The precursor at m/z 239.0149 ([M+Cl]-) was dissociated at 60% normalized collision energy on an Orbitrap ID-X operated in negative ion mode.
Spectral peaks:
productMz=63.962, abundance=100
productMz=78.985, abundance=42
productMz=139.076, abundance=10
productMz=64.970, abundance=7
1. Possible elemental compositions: C11H9ClN2 (+0.4 ppm), C8H12O4S (-0.6 ppm), C9H5FN4O (+3.7 ppm), C7H10FN2O2P (-4.4 ppm), C5H10F2O6 (+4.7 ppm); 6 CHNOPSFCl formulas within 5 ppm
2. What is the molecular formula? C8H12O4S
3. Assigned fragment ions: 78.985 CH3O2S-, 64.970 HO2S-, 63.962 O2S-
4. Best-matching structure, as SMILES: O=C(O)C12CCC(C1)S(=O)(=O)CC2
